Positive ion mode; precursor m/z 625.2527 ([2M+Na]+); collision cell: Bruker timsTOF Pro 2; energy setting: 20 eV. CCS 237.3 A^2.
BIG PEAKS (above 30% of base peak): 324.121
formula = C17H19NO4
